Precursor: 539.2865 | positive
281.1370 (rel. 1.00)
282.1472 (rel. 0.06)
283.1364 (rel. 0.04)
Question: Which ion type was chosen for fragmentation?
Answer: [2M+Na]+
Question: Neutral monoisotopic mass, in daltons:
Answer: 258.1481
Question: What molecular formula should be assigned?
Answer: C14H18N4O
Question: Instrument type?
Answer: Bruker timsTOF Pro 2
Question: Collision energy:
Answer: stepped 20/40 eV
Question: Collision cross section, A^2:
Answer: 255.7
